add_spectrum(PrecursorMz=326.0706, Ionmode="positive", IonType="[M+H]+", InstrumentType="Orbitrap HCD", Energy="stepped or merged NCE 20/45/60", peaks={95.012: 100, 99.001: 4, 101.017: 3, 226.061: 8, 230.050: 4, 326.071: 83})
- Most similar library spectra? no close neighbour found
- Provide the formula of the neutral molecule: C15H11N5O2S
- Molecular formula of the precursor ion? C15H12N5O2S+
- Main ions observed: 230.050 C10H8N5S+; 95.012 C5H3O2+
- Predicted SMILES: Cc1nnc2sc(-c3ccc(NC(=O)c4ccco4)cc3)nn12
- Common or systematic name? N-[4-(3-methyl[1,2,4]triazolo[3,4-b][1,3,4]thiadiazol-6-yl)phenyl]-2-furamide
